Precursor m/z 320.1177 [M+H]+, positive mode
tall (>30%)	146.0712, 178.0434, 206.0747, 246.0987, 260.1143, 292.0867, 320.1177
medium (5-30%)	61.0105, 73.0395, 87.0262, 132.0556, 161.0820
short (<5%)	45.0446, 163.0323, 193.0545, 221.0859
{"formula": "C14H17N5O2S", "smiles": "CC(=O)NCc1nc(-c2ccc(N3CCSCC3)nc2)no1", "name": "N-({3-[6-(THIOMORPHOLIN-4-YL)PYRIDIN-3-YL]-1,2,4-OXADIAZOL-5-YL}METHYL)ACETAMIDE", "instrument": "Orbitrap ID-X", "collision_energy": "45% (normalized)"}
